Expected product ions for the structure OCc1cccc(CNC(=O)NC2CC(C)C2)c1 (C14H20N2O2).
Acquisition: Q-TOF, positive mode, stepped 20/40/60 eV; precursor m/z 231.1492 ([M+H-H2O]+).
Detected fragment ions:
231.148 : 6%
163.087 : 40%
146.061 : 22%
130.065 : 6%
129.070 : 16%
128.062 : 16%
120.081 : 100%
118.066 : 42%
117.070 : 14%
115.055 : 14%
105.070 : 25%
103.055 : 21%
91.055 : 65%
84.081 : 55%
79.054 : 10%
77.039 : 36%
